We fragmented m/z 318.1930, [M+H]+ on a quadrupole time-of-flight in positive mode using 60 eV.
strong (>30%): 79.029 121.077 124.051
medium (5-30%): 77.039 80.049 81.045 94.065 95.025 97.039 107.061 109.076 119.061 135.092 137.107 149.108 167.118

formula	C16H23N5O2
smiles	N(CC1CCOC1c1ccnn1CC)c1cc(OCC)ncn1
